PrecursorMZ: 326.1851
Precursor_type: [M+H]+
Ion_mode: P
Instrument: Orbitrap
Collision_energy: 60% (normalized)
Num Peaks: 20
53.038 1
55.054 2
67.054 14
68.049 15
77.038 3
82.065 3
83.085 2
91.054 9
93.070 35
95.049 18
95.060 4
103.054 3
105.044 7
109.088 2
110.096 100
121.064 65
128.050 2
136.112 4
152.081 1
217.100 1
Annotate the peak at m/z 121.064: C8H9O+. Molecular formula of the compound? C19H23N3O2. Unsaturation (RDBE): 10. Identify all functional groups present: amide, benzene ring, piperidine, pyrrolidine, pyrazole. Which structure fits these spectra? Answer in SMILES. O(c1ccccc1)C(C)C(=O)N1C2CCC1CC(n1cccn1)C2.
